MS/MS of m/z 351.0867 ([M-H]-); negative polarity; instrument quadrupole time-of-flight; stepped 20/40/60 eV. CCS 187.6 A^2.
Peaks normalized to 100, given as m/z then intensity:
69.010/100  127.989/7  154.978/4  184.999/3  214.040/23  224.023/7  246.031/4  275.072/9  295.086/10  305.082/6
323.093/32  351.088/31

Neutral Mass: 352.0938
Precursor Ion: C15H16ClN4O4-
Fragments: 323.093 C14H16ClN4O3-; 305.082 C14H14ClN4O2-; 275.072 C13H12ClN4O-; 127.989 C5H3ClNO-; 69.010 C2HN2O-
Neutral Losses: CO (carbon monoxide) to 323.093
Formula: C15H17ClN4O4
Rdbe: 9
Groups: amide; pyridine; aryl chloride
Smiles: CCOc1ncc(C(=O)NC2(c3ncon3)CCOCC2)cc1Cl
